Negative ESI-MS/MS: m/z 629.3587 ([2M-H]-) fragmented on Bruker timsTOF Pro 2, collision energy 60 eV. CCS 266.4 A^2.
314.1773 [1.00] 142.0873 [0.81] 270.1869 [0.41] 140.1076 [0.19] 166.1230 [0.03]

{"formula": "C19H25NO3", "fragments": "314.1773 C19H24NO3-; 270.1869 C18H24NO-; 166.1230 C10H16NO-; 142.0873 C7H12NO2-; 140.1076 C8H14NO-", "smiles": "CC1CN(C(=O)CC2CCc3ccccc3C2)CCC1C(=O)O"}
